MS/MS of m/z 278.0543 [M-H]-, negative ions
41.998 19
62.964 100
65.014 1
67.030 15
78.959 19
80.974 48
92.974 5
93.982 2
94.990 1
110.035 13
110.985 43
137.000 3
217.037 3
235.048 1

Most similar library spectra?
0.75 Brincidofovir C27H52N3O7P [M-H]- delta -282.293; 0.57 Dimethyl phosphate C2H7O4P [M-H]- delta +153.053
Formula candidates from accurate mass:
C12H19Cl2NS (+0.2 ppm), C13H8F3N3O (-1.3 ppm), C8H14N3O6P (-1.6 ppm), C9H14ClN3O5 (-2.2 ppm), C15H12ClF2N (-3.8 ppm); 18 CHNOPSFCl formulas within 5 ppm
Which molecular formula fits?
C8H14N3O6P
Functional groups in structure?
alcohol; pyrimidine
Record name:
Cidofovir
Q: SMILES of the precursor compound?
Nc1ccn(CC(CO)OCP(=O)(O)O)c(=O)n1
Instrument:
Orbitrap ID-X
Collision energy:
NCE 60
